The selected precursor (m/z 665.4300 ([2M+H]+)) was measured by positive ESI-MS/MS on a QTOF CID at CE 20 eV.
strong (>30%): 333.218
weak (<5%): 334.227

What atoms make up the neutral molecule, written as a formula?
C19H28N2O3
Label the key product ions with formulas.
333.218 C19H29N2O3+
Which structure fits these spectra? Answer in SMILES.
C(=O)(NC1CCc2c(OC)cccc21)N1CC(C)(C)OC(C)(C)C1
